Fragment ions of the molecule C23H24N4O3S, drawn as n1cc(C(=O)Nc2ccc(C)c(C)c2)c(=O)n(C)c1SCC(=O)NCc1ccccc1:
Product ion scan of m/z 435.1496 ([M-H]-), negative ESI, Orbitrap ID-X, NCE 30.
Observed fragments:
strong (>30%): 272.103 361.166
medium (5-30%): 288.080 [C14H14N3O2S-]
weak (<5%): 231.060 257.038 [C13H9N2O2S-] 302.097 [C15H16N3O2S-]
